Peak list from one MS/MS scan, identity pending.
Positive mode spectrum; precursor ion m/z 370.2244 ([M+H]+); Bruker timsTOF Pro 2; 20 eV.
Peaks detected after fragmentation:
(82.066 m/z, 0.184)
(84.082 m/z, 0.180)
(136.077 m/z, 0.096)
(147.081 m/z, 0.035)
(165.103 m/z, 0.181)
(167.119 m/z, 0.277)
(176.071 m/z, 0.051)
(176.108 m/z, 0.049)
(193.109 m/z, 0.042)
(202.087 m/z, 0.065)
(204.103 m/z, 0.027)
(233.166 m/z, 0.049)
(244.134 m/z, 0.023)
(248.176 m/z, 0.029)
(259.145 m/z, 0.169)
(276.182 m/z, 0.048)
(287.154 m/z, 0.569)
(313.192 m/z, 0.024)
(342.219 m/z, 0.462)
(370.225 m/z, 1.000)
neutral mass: 369.2165
precursor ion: C20H28N5O2+
fragments: 276.182 C14H22N5O+, 202.087 C12H12NO2+, 193.109 C9H13N4O+, 176.108 C11H14NO+, 176.071 C10H10NO2+, 147.081 C10H11O+, 84.082 C5H10N+, 82.066 C5H8N+
diagnostic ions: 84.082 = tetrahydropyridinium (piperidine type)
formula: C20H27N5O2
rdbe: 10
groups: amide; secondary amine; benzene ring; piperidine
smiles: n1nc(C(=O)N2CCC(Oc3ccccc3)CC2)c(C)n1C1CCNCC1
